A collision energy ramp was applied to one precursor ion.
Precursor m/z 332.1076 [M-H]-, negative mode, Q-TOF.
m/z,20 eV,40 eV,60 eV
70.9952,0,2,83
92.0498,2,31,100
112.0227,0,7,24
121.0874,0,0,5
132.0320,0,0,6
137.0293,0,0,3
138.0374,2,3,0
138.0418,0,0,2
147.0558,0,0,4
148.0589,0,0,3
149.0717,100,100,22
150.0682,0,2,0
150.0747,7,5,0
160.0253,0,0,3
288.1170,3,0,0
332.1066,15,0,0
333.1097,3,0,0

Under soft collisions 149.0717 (C8H9N2O-) leads; under hard collisions 92.0498 (C6H6N-) leads.
Question: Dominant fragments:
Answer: 149.0717 C8H9N2O-; 112.0227 C5H6NS-; 92.0498 C6H6N-
Question: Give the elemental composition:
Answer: C16H19N3O3S
Question: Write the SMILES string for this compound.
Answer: Cc1nc(C)c(C(C)N(C)C(=O)c2ccc(C(=O)O)c(C)n2)s1
